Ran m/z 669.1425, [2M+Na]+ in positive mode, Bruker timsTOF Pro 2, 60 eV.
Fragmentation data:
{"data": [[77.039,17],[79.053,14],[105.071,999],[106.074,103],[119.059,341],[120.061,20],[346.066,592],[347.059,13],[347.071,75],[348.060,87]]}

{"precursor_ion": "C28H34N6NaO4S4+", "fragments": "346.066 C14H17N3NaO2S2+; 105.071 C8H9+", "formula": "C14H17N3O2S2", "smiles": "Cc1cccc(CS(=O)(=O)c2nnc(N3CCCC3)s2)c1"}
